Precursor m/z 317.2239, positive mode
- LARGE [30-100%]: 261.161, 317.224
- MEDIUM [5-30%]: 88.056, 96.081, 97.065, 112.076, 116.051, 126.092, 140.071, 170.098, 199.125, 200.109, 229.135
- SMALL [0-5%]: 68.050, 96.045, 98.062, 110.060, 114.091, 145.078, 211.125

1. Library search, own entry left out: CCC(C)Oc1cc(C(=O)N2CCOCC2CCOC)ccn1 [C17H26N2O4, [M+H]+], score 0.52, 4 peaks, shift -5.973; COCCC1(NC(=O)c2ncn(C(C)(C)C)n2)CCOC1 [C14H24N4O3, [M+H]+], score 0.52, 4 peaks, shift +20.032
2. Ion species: [M+H]+
3. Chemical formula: C16H29FN2O3
4. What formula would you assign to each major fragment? 261.161 C12H22FN2O3+; 229.135 C11H18FN2O2+; 200.109 C10H15FNO2+; 140.071 C7H10NO2+; 97.065 C6H9O+
5. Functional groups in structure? amide; alcohol; methoxy; tertiary amine; piperidine; pyrrolidine
6. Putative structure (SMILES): COC1(CO)CCN(C(=O)C2(F)CCN(C(C)(C)C)C2)CC1
7. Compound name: [1-(1-tert-butyl-3-fluoropyrrolidine-3-carbonyl)-4-methoxypiperidin-4-yl]methanol
8. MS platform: Bruker timsTOF Pro 2
9. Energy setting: 20/40/60 eV combined
10. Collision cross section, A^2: 176.6
